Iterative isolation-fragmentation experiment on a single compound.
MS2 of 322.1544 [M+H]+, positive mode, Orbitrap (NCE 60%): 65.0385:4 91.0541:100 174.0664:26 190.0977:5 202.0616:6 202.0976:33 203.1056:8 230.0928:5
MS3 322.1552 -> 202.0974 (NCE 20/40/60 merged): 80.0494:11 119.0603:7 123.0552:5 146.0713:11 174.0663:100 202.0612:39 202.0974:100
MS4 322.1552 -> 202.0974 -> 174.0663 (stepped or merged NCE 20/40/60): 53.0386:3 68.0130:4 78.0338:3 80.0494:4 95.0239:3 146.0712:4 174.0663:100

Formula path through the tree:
C19H20N3O2+ -(C8H8O)-> C11H12N3O+ -(C2H4)-> C9H8N3O+
Formula	C19H19N3O2
Smiles	CCn1ccnc(Nc2ccc(OCc3ccccc3)cc2)c1=O
